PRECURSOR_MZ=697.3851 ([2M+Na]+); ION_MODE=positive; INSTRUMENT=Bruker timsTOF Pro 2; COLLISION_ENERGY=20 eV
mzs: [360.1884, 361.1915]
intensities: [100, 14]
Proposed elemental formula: C15H26F3N3O2
